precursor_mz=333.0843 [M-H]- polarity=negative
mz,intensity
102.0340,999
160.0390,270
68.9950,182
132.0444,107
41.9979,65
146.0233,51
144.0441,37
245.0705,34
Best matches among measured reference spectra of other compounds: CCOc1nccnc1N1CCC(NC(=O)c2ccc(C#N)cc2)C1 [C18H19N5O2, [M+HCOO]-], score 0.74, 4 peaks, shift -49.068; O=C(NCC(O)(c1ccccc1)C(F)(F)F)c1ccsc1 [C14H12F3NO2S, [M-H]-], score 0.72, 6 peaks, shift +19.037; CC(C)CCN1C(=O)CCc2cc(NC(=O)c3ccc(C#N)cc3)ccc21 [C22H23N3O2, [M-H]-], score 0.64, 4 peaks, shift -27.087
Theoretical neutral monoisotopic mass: 334.0929
Which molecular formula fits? C17H13F3N2O2
Main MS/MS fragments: 245.0705 C16H9N2O-; 144.0441 C9H6NO-; 132.0444 C8H6NO-; 102.0340 C7H4N-; 68.9950 CF3-; 41.9979 CNO-
Suggested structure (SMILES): N#Cc1cccc(C(=O)NCC(O)(c2ccccc2)C(F)(F)F)c1
Which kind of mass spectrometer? Orbitrap ID-X
Energy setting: NCE 60%
